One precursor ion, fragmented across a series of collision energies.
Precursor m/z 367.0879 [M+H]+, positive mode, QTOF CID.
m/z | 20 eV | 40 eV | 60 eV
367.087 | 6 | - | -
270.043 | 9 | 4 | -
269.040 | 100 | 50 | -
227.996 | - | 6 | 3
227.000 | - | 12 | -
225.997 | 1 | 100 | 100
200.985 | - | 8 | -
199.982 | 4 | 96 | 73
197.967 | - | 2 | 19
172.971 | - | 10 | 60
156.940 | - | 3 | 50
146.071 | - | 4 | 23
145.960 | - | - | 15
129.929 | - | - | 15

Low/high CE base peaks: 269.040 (C10H14BrN4+) / 225.997 (C8H9BrN3+).
Question: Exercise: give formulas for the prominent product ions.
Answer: 269.040 C10H14BrN4+, 225.997 C8H9BrN3+, 199.982 C6H7BrN3+, 197.967 C6H5BrN3+, 156.940 C4H2BrN2+, 146.071 C8H8N3+
Question: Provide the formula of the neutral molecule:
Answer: C14H19BrN6O
Question: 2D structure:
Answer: CCc1noc(C(C)N2CCN(c3ncncc3Br)CC2)n1
Question: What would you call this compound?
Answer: 5-bromo-4-{4-[1-(3-ethyl-1,2,4-oxadiazol-5-yl)ethyl]piperazin-1-yl}pyrimidine
